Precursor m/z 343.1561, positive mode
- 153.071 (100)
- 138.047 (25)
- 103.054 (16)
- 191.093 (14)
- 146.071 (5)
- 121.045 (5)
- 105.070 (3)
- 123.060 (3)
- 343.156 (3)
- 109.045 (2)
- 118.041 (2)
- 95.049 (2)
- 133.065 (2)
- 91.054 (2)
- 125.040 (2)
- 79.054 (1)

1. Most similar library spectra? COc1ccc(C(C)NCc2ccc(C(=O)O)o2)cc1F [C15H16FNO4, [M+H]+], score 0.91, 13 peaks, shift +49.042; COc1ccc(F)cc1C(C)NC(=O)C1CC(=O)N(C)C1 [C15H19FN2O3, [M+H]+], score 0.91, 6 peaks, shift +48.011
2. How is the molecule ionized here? [M+H]+
3. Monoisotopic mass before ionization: 342.1492
4. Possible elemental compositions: C18H19FN4O2 (-1.1 ppm), C13H20ClFN8 (+1.4 ppm), C21H18N4O (+2.2 ppm), C13H22F4N4S (-3.8 ppm); 29 CHNOPSFCl formulas within 5 ppm
5. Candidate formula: C18H19FN4O2
6. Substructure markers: 109.045 = fluorobenzyl
7. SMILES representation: COc1ccc(C(C)NC(=O)Cn2nc(C)c3cccnc32)cc1F
8. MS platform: Orbitrap ID-X
9. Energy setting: stepped or merged NCE 15/20/60
